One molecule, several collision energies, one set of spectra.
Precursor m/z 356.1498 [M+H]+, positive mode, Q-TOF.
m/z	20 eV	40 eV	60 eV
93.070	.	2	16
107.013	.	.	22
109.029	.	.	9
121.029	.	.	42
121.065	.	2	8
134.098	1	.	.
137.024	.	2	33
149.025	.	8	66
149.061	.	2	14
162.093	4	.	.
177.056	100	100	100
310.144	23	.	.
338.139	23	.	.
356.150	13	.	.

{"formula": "C20H21NO5", "smiles": "CC(CNC(=O)c1ccc2c(c1)OCCCO2)(C(=O)O)c1ccccc1", "name": "3-[(3,4-dihydro-2H-1,5-benzodioxepin-7-yl)formamido]-2-methyl-2-phenylpropanoic acid"}
